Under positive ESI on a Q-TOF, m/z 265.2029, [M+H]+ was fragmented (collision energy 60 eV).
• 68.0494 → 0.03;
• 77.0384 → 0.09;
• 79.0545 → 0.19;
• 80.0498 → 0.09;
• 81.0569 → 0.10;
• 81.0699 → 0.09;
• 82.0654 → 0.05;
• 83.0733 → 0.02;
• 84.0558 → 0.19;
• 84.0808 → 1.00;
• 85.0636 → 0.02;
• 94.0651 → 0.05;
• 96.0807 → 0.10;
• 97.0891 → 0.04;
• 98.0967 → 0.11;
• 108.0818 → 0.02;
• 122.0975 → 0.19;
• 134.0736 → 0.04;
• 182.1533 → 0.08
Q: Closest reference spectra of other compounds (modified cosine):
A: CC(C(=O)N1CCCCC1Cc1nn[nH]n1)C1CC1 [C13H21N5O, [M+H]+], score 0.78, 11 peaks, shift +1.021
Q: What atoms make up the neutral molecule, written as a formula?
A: C14H24N4O
Q: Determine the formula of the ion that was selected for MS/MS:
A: C14H25N4O+
Q: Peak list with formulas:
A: 122.0975 C8H12N+; 84.0808 C5H10N+; 84.0558 C3H6N3+
Q: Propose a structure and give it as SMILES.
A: C=CCCC(O)CN1CCCCC1c1n[nH]c(C)n1
